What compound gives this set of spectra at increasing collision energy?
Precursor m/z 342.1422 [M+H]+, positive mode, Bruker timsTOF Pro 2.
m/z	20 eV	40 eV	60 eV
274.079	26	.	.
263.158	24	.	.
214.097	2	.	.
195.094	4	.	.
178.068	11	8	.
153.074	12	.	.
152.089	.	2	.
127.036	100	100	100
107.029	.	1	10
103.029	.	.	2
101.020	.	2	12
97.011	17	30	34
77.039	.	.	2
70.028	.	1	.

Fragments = 274.079 C14H10F2N3O+, 178.068 C10H9FNO+, 127.036 C7H5F2+, 107.029 C7H4F+
Formula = C19H17F2N3O
Smiles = N#Cc1ccc(C(=O)N(Cc2cc(F)ccc2F)C2CCCC2)nc1
